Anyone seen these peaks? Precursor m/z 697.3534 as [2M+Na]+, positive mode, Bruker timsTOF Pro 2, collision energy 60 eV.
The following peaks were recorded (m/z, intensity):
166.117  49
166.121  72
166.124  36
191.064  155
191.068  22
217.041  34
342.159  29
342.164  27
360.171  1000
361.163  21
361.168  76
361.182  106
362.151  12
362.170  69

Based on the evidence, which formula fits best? C17H27N3O2S
Structure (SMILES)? Cc1cnc(C(NC(=O)NCC2(O)CCCCCC2)C2CC2)s1
